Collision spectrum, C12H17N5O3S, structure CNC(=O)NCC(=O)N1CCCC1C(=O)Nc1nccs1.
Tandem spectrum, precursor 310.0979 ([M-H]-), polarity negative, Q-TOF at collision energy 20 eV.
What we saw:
310.0975:143 279.0557:219 253.0767:968 210.0883:166 196.0552:999 179.0464:49 153.0672:819 99.0025:199
